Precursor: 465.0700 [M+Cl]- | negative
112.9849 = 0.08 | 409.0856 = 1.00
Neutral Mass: 430.1008
Candidate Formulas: C21H17ClF2N4O2 (-0.5 ppm), C22H23O5PS (+0.5 ppm), C24H16ClFN4O (+2.2 ppm); 144 CHNOPSFCl formulas within 5 ppm
Formula: C21H17ClF2N4O2
Rdbe: 14
Groups: amide; phenol; benzene ring; piperazine; pyrimidine; aryl fluoride; aryl chloride
Smiles: C=CC(=O)N1CCN(c2ncnc3c(F)c(-c4c(O)cccc4F)c(Cl)cc23)CC1
Instrument: Orbitrap ID-X
Collision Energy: 15% (normalized)
